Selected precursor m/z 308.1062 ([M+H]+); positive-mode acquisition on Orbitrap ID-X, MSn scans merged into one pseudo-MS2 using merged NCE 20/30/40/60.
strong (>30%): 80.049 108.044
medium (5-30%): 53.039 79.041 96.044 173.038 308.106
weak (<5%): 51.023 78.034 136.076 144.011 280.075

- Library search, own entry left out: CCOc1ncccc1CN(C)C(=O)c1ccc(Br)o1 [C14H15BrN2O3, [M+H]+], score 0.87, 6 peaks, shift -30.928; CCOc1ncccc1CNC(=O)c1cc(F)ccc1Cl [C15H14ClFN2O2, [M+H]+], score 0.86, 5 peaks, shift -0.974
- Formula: C14H17N3O3S
- Which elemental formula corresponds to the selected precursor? C14H18N3O3S+
- Identify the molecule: N-[(2-ETHOXYPYRIDIN-3-YL)METHYL]-N-METHYLPYRIDINE-3-SULFONAMIDE
- Annotation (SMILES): CCOc1ncccc1CN(C)S(=O)(=O)c1cccnc1
